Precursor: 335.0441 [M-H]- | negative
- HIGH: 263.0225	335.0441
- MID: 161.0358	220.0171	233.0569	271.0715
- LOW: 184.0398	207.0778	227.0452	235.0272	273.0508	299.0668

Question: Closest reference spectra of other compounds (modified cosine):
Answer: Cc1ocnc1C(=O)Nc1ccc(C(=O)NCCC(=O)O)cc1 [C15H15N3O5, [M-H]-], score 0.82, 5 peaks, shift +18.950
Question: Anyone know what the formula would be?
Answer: C15H13ClN2O5
Question: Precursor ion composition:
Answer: C15H12ClN2O5-
Question: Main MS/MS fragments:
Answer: 271.0715 C14H11N2O4-, 263.0225 C12H8ClN2O3-, 233.0569 C11H9N2O4-, 220.0171 C11H7ClNO2-, 207.0778 C10H11N2O3-, 184.0398 C11H6NO2-, 161.0358 C8H5N2O2-
Question: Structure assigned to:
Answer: 3-{[4-(5-chlorofuran-2-amido)phenyl]formamido}propanoic acid
Question: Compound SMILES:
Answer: O=C(O)CCNC(=O)c1ccc(NC(=O)c2ccc(Cl)o2)cc1
Question: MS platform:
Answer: Bruker timsTOF Pro 2
Question: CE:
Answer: 20 eV
Question: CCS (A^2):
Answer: 197.3
